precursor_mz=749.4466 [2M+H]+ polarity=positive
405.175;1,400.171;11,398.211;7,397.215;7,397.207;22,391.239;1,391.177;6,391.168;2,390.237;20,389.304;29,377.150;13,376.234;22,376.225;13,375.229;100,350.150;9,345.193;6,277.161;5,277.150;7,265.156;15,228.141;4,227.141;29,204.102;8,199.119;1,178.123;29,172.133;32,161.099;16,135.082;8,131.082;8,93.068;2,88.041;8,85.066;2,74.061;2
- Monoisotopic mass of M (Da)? 374.2206
- Identify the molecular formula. C21H30N2O4
- Annotate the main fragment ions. 375.229 C21H31N2O4+, 178.123 C11H16NO+, 172.133 C9H18NO2+
- What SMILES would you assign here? C1CN(C(=O)NC2CC2c2ccc(OCC)cc2)CCC2(CCOCC2)O1
- Instrument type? Bruker timsTOF Pro 2
- Which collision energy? 40 eV
- CCS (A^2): 272.6
